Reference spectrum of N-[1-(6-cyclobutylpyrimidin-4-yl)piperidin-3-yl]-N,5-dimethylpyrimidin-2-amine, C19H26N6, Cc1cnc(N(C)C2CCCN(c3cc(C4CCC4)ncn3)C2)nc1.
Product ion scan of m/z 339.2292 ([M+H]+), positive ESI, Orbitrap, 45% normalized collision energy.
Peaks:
# Abundant [above 30% of base peak]
188.118, 216.149
# Less abundant [5-30%]
134.071, 162.102, 311.198, 339.229
# Low abundance [below 5%]
124.087, 190.134
